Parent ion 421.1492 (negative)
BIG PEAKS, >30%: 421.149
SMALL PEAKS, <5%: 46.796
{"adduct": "[M-H]-", "formula": "C20H21F3N4O3", "instrument": "Orbitrap ID-X", "collision_energy": "20% (normalized)"}
